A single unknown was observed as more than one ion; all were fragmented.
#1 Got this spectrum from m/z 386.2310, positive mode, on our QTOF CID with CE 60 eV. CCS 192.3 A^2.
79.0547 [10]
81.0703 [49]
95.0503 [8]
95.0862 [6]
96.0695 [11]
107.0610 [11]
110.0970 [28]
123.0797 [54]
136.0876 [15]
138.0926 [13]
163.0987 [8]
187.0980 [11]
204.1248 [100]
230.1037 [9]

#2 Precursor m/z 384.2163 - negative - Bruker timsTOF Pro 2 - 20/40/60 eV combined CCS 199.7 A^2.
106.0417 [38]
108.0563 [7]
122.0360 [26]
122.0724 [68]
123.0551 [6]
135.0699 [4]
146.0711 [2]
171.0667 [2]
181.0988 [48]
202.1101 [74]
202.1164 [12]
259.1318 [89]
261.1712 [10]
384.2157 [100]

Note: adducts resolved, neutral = 385.2237 from 386.2310 as [M+H]+, 385.2236 from 384.2163 as [M-H]-.
1. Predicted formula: C19H27N7O2
2. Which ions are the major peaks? from the [M+H]+ precursor, 204.1248 C10H14N5+, 136.0876 C7H10N3+, 123.0797 C8H11O+, 110.0970 C7H12N+, 81.0703 C6H9+
3. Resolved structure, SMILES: Cc1cc(C)nc(-n2nc(C)cc2NC(=O)CNC2CCCCC2C(N)=O)n1
4. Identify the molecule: 2-[({[1-(4,6-dimethylpyrimidin-2-yl)-3-methyl-1H-pyrazol-5-yl]carbamoyl}methyl)amino]cyclohexane-1-carboxamide
